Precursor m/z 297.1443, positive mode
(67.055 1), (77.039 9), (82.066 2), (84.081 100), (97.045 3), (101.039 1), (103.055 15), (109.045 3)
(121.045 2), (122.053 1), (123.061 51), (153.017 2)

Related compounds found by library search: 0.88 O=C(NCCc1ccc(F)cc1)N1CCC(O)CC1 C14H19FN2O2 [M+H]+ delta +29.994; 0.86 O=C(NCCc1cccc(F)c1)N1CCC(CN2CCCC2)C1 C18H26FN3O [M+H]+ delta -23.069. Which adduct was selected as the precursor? [M+H]+. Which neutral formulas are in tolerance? C15H21FN2OS (+3.9 ppm), C12H25O6P (-6.3 ppm), C18H20N2S (+7.8 ppm), C14H29ClS2 (-9.8 ppm); 31 CHNOPSFCl formulas within 10 ppm. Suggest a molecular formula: C15H21FN2OS. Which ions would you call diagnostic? 109.045 = fluorobenzyl; 84.081 = tetrahydropyridinium (piperidine type). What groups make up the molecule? amide, secondary amine, thioether, benzene ring, piperidine, aryl fluoride. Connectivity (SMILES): C(=O)(NCc1ccc(F)cc1CSC)C1CCCCN1. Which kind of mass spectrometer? Bruker timsTOF Pro 2. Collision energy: 60 eV.
